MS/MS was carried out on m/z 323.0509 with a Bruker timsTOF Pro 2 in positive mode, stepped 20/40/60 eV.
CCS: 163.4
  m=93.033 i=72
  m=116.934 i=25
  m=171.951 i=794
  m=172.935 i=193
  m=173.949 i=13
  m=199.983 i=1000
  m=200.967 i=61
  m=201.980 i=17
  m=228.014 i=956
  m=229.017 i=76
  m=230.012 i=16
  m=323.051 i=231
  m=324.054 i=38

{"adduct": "[M+H]+", "neutral_mass": "322.0429", "formula": "C13H15BrN4O", "fragments": "228.014 C8H11BrN3+; 199.983 C6H7BrN3+; 172.935 C4H2BrN2O+", "smiles": "CCN(C(=O)c1c(Br)cnn1CC)c1ccncc1", "name": "4-bromo-N,1-diethyl-N-(pyridin-4-yl)-1H-pyrazole-5-carboxamide"}
